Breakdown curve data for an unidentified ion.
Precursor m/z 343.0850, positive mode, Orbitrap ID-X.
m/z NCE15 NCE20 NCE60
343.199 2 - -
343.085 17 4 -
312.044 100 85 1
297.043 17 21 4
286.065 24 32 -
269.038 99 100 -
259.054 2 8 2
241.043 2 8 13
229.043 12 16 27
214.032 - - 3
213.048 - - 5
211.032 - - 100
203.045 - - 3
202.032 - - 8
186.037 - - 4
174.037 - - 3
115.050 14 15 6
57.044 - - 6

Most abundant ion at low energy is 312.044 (C15H10N3O3S+); at high energy it is 211.032 (C12H7N2S+).
Adduct: [M+H]+
Formula: C16H14N4O3S
Smiles: c1cccc(-c2cc3c(=O)n(CC(=O)NC(=O)NC)cnc3s2)c1
